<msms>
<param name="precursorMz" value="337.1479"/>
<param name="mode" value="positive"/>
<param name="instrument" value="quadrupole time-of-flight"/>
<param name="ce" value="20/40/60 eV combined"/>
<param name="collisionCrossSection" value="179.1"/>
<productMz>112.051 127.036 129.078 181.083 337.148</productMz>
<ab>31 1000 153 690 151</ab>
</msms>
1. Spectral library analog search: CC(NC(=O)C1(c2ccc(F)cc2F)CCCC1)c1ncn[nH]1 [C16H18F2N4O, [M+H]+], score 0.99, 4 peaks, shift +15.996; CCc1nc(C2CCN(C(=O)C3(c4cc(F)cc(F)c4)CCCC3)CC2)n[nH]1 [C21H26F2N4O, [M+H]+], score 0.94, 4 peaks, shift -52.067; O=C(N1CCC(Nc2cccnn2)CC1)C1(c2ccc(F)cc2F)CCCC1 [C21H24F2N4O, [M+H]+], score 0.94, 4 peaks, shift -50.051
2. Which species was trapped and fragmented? [M+H]+
3. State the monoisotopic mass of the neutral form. 336.1398
4. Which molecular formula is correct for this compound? C16H18F2N4O2
5. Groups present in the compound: amide, benzene ring, aryl fluoride
6. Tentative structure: O=C(NCCc1n[nH]c(=O)[nH]1)C1(c2ccc(F)cc2F)CCCC1
